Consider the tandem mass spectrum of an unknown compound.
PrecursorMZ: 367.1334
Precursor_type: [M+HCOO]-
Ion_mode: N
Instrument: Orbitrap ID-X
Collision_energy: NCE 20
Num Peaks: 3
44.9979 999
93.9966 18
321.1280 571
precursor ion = C17H23N2O5S-
neutral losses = CH2O2 (formic acid from the adduct) to 321.1280
formula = C16H22N2O3S
groups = amide; sulfonamide; benzene ring; piperidine
smiles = CS(=O)(=O)N1CCC(C(=O)NC2(c3ccccc3)CC2)CC1
